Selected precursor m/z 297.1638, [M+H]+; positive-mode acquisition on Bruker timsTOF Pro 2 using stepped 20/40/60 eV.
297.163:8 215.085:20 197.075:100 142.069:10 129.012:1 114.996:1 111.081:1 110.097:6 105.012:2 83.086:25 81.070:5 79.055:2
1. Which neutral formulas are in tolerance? C15H24N2O2S (+2.3 ppm), C10H19F3N6O (-2.4 ppm), C14H29ClO2S (-3.9 ppm), C17H25ClO2 (+7.5 ppm), C10H22F2N6S (-10.0 ppm); 23 CHNOPSFCl formulas within 10 ppm
2. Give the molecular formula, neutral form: C15H24N2O2S
3. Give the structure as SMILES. C1CCC(S(=O)Cc2noc(C3CCCCC3)n2)CC1
